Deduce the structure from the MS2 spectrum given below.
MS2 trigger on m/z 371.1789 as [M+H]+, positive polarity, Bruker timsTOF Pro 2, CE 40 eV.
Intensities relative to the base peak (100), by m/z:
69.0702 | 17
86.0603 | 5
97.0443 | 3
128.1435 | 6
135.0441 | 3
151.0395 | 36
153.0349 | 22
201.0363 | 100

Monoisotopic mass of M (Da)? 370.1704. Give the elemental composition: C18H24F2N2O4. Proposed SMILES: CC(C)N(CC1CCC1)C(=O)NCc1cc2c(cc1OC(F)F)OCO2.
